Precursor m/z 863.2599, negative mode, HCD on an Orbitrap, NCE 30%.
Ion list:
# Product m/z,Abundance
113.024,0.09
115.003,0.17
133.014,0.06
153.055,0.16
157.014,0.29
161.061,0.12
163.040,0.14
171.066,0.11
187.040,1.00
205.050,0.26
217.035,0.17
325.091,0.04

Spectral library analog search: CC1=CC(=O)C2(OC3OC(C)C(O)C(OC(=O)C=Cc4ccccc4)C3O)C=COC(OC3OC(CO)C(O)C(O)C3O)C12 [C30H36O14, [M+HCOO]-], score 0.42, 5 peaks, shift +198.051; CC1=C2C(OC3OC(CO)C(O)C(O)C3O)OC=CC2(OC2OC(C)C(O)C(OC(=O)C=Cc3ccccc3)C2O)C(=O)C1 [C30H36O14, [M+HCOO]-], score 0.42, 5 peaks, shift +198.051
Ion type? [M-H]-
Formula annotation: C40H48O21
Key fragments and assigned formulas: 205.050 C11H9O4-, 187.040 C11H7O3-, 163.040 C9H7O3-, 161.061 C10H9O2-, 113.024 C5H5O3-
Any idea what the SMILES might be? c1cc(COC(=O)C2(CC(C)C)CC(=O)OC(C(=O)O)CC(=O)OCC3OC(O2)C(OC(=O)C=Cc2ccc(O)cc2)C(O)C3O)ccc1OC1OC(CO)C(O)C(O)C1O
